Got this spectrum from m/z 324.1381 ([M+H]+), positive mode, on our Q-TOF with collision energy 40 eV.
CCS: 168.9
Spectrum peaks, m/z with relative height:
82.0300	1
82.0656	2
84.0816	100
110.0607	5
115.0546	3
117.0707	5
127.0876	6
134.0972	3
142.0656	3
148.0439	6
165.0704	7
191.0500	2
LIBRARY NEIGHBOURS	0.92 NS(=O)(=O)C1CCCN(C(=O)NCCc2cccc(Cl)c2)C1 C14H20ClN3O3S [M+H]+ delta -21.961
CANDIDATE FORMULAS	C15H21N3O3S (+1.4 ppm), C13H23F2N3S2 (+2.1 ppm), C13H23FNO5P (+3.2 ppm), C16H22NO4P (+6.7 ppm), C17H19F2NO3 (-7.7 ppm); 42 CHNOPSFCl formulas within 10 ppm
FORMULA	C15H21N3O3S
FRAGMENTS	148.0439 C5H10NO2S+, 134.0972 C9H12N+, 127.0876 C6H11N2O+, 117.0707 C9H9+, 115.0546 C9H7+, 110.0607 C6H8NO+, 84.0816 C5H10N+
SMILES	C=C(CNC(=O)N1CCCC(S(N)(=O)=O)C1)c1ccccc1
NAME	N-(2-phenylprop-2-en-1-yl)-3-sulfamoylpiperidine-1-carboxamide
